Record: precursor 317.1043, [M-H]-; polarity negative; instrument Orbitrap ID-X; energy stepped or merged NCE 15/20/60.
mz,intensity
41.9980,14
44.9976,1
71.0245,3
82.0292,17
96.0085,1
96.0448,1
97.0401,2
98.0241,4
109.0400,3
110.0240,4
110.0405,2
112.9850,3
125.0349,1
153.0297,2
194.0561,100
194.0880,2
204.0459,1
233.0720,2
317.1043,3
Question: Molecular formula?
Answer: C15H15FN4O3
Question: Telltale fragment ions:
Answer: 41.9980 = cyanate
Question: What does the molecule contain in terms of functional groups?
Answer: amide, lactam, benzene ring, aryl fluoride
Question: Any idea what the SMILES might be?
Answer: Cc1noc(CNC(=O)C2CC(=O)N(c3ccc(F)cc3)C2)n1
